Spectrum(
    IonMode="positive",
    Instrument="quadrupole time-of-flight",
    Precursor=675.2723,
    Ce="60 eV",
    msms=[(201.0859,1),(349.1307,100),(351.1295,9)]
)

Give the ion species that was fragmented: [2M+Na]+
What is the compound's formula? C14H22N4O3S
What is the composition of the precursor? C28H44N8NaO6S2+
Note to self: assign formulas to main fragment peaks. 349.1307 C14H22N4NaO3S+
Degree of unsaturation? 6
